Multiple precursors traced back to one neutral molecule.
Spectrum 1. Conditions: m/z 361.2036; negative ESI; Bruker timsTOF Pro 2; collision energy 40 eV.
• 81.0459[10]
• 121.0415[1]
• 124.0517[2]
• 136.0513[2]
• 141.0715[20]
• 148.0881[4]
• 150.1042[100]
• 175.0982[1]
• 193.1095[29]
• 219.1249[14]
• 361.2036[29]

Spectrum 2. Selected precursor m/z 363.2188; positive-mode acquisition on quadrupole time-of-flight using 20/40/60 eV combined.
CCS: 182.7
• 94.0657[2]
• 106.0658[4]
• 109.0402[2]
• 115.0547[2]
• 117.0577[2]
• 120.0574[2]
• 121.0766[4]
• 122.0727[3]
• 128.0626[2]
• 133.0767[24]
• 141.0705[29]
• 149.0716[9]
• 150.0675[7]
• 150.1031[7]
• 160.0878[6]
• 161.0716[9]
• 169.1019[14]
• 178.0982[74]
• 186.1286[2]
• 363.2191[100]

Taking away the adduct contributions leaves 362.2109 from 361.2036 as [M-H]-, 362.2115 from 363.2188 as [M+H]+.
{"formula": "C22H26N4O", "fragments": "from the [M-H]- precursor, 219.1249 C11H15N4O-, 193.1095 C9H13N4O-, 150.1042 C8H12N3-, 141.0715 C11H9-, 81.0459 C4H5N2-", "smiles": "c1(C2CCCNC2)n[nH]cc1C(=O)NC(C)Cc1ccc2ccccc2c1"}
